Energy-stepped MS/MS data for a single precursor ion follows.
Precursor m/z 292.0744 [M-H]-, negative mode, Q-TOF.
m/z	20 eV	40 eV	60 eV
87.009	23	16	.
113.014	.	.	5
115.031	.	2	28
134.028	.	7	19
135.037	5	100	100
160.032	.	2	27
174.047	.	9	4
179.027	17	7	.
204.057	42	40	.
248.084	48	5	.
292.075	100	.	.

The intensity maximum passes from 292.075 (C13H11FN3O4-) at low energy to 135.037 (C7H4FN2-) at high energy.
Label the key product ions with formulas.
248.084 C12H11FN3O2-, 160.032 C8H3FN3-, 135.037 C7H4FN2-, 115.031 C7H3N2-, 87.009 C3H3O3-
Suggest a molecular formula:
C13H12FN3O4
SMILES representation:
O=C(O)C1CN(C(=O)c2cc(F)cc3[nH]cnc23)CCO1
